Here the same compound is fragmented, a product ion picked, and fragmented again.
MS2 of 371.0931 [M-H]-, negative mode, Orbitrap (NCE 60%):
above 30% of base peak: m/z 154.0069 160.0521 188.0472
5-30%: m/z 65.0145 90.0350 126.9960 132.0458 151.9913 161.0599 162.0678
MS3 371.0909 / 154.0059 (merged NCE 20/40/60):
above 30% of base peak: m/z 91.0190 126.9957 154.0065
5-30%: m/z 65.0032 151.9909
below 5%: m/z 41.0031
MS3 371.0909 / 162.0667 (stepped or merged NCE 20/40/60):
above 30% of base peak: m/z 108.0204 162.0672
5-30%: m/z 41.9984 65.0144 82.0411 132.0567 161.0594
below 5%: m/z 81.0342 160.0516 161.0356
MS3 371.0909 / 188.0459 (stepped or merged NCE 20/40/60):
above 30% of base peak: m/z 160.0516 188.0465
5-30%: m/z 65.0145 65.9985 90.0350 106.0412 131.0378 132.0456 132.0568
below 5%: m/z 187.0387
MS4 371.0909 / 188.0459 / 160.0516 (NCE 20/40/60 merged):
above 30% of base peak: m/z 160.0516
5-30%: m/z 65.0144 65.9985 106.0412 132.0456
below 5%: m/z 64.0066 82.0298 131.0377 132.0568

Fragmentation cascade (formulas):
C18H16ClN4O3-, minus C11H11N3O2 gives C7H5ClNO-
C18H16ClN4O3-, minus C10H8ClNO2 gives C8H8N3O-
C18H16ClN4O3-, minus C9H10ClNO gives C9H6N3O2-, minus CO gives C8H6N3O-
- Provide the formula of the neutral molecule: C18H17ClN4O3
- Structure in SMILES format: Cc1nc2cc[nH]n2c(=O)c1CC(=O)NC1CCOc2c(Cl)cccc21
